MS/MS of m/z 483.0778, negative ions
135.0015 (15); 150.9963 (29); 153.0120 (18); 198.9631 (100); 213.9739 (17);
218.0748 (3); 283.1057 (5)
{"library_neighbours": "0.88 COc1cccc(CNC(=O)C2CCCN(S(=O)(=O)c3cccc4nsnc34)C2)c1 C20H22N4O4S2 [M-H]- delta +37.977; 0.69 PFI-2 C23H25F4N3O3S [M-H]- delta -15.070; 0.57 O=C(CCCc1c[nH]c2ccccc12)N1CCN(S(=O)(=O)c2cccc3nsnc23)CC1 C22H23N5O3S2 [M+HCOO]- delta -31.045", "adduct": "[M-H]-", "neutral_mass": "484.0851", "candidate_formulas": "C20H19F3N4O3S2 (0.0 ppm), C14H26Cl2N2O12 (-2.5 ppm), C15H28ClF2N2O5PS2 (+3.5 ppm); 248 CHNOPSFCl formulas within 5 ppm", "formula": "C20H19F3N4O3S2", "smiles": "O=C(NCc1cccc(C(F)(F)F)c1)C1CCN(S(=O)(=O)c2cccc3nsnc23)CC1", "instrument": "Orbitrap ID-X", "collision_energy": "NCE 30%"}
